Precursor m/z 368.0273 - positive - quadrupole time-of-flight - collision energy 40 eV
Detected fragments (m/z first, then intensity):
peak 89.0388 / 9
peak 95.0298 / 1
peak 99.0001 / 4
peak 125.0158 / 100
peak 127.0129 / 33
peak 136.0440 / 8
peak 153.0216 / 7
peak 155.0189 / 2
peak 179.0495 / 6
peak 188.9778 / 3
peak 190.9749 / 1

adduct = [M+H]+
neutral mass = 367.0194
formula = C15H11ClFN3O3S
rdbe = 11
smiles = Cc1ccc(S(=O)(=O)Nc2nnc(-c3ccc(F)cc3)o2)cc1Cl
